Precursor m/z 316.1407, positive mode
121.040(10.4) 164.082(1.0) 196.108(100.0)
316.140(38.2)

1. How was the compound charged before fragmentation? [M+H]+
2. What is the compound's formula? C15H17N5O3
3. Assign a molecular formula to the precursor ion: C15H18N5O3+
4. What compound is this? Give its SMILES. COC(=O)C1CCc2nnc(C(=O)Nc3ccccn3)n2CC1
5. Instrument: Bruker timsTOF Pro 2
6. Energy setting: 20 eV
7. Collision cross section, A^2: 172.1
